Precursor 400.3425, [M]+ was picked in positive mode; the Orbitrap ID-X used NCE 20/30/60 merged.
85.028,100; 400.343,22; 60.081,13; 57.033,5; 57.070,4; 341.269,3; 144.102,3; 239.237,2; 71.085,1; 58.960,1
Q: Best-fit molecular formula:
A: C23H46NO4+
Q: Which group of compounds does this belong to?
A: Fatty acid esters
Q: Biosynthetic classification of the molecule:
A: Fatty acids; Fatty esters; Fatty acyl carnitines
Q: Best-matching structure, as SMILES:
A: CCCCCCCCCCCCCCCC(=O)OC(CC(=O)O)C[N+](C)(C)C
Q: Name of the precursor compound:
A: L-Palmitoylcarnitine
Q: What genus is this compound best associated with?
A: Homo
